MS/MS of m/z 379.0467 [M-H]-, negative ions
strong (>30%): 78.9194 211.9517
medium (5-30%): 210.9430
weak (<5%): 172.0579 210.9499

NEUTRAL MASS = 380.0536
FORMULA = C17H18BrFN2O2
PRECURSOR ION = C17H17BrFN2O2-
SMILES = O=C(c1cc2c(F)cc(Br)cc2[nH]1)N(CC1CCOC1)C1CC1
INSTRUMENT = Bruker timsTOF Pro 2
COLLISION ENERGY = 60 eV
CCS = 181.6
